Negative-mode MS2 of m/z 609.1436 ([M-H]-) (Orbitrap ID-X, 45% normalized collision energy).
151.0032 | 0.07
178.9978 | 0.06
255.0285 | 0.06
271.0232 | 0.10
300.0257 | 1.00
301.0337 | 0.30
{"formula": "C27H30O16", "diagnostic_ions": "151.0032 = flavonoid A-ring RDA ion (1,3A-)", "np_class": "Shikimates and Phenylpropanoids / Flavonoids / Flavonols", "groups": "phenol; alcohol; glycoside; benzene ring", "smiles": "CC1OC(OCC2OC(Oc3c(-c4ccc(O)c(O)c4)oc4cc(O)cc(O)c4c3=O)C(O)C(O)C2O)C(O)C(O)C1O", "reported_from": "Hypericum perforatum, Styphnolobium japonicum and 668 more"}
